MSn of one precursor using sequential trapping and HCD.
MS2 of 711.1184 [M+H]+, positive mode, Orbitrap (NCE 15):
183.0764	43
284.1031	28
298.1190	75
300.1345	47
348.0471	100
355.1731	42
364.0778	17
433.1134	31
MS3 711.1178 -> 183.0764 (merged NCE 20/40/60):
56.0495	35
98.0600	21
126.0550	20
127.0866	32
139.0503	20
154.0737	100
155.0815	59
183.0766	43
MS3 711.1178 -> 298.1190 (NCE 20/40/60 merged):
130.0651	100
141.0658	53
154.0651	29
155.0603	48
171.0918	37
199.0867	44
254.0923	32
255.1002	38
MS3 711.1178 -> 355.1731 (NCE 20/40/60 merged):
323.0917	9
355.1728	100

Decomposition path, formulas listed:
C31H31N6O6S4+ -(C23H20N4O3S4)-> C8H11N2O3+
Molecular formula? C31H30N6O6S4. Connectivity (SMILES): CN1C(=O)C2(Cc3cn(C45CC67SSC(CO)(C(=O)N6C4Nc4ccccc45)N(C)C7=O)c4ccccc34)SSC1(CO)C(=O)N2C. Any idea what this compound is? Chetomin.
